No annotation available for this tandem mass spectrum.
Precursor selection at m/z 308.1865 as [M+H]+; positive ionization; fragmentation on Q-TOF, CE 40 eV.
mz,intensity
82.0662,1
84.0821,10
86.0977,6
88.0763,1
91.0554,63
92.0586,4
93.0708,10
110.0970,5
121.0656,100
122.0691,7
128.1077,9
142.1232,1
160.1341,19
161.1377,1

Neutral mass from [M+H]+: 308.1865 - 1.0073 = 307.1792 Da.
Accurate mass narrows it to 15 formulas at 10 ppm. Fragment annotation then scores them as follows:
C17H25NO4 +2.8 ppm, 61%
C15H22FN5O -5.3 ppm, 53%
C11H26N5O3P +6.2 ppm, 50%
C17H26ClN3 -7.5 ppm, 49%
C10H22FN7O3 +7.8 ppm, 24%
C15H22FN5O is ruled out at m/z 160.1341, a fragment that C17H25NO4 explains as C8H18NO2+.
On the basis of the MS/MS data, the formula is C17H25NO4 (+2.8 ppm; 6 rings and double bonds).
Breaking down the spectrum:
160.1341 C8H18NO2+, loss of C9H8O2
128.1077 C7H14NO+, loss of C10H12O3
121.0656 C8H9O+, loss of C9H17NO3
110.0970 C7H12N+, loss of C10H14O4
93.0708 C7H9+, loss of C10H17NO4
91.0554 C7H7+, loss of C10H19NO4; benzyl/tropylium
86.0977 C5H12N+, loss of C12H14O4
84.0821 C5H10N+, loss of C12H16O4
Putative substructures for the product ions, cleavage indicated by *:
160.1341 *N1CC(COC)OC(C)(C)C1
128.1077 *CC1CN(*)CC(C)(C)O1
121.0656 *Cc1ccccc1OC
93.0708 *Cc1ccccc1*
With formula C17H25NO4, the structure that explains the spectrum is COCC1CN(C(=O)Cc2ccccc2OC)CC(C)(C)O1.
